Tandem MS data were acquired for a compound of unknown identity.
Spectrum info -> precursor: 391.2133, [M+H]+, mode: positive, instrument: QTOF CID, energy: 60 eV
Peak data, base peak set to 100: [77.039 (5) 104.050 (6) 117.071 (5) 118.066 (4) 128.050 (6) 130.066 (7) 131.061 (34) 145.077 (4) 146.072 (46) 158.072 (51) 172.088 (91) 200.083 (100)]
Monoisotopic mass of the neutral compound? 390.2056. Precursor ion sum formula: C23H27N4O2+. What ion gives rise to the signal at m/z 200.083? C11H10N3O+. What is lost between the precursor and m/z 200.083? C12H17NO. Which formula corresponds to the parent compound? C23H26N4O2. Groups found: amide, alcohol, benzene ring, piperidine. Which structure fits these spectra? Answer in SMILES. c1ccc(C2CCN(C(=O)CCc3nncn3-c3ccccc3)CC2CO)cc1. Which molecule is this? 1-[(3R,4R)-3-(hydroxymethyl)-4-phenylpiperidin-1-yl]-3-(4-phenyl-4H-1,2,4-triazol-3-yl)propan-1-one.
